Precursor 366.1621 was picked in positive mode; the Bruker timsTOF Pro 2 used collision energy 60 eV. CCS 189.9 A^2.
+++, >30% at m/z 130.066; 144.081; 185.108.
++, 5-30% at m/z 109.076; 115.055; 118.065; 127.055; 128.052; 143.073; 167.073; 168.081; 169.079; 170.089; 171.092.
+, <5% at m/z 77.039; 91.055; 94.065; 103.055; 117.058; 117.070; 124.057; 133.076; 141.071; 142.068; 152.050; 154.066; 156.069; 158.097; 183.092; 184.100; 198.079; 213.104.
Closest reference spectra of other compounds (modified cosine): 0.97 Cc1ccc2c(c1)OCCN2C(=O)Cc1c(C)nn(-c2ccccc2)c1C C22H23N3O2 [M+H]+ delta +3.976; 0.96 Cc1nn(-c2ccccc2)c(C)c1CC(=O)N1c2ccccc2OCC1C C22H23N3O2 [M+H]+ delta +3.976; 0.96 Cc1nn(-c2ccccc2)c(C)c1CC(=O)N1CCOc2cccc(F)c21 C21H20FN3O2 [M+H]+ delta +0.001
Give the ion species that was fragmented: [M+H]+
Composition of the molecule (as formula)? C21H20FN3O2
Precursor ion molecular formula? C21H21FN3O2+
Main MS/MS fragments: 185.108 C12H13N2+; 171.092 C11H11N2+; 168.081 C12H10N+; 167.073 C12H9N+; 130.066 C9H8N+; 118.065 C8H8N+; 109.076 C6H9N2+; 77.039 C6H5+
Informative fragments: 77.039 = phenyl
Structure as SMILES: c1c(F)ccc2c1N(C(=O)Cc1c(C)nn(-c3ccccc3)c1C)CCO2
Exam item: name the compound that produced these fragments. 2-(3,5-dimethyl-1-phenyl-1H-pyrazol-4-yl)-1-(6-fluoro-3,4-dihydro-2H-1,4-benzoxazin-4-yl)ethan-1-one
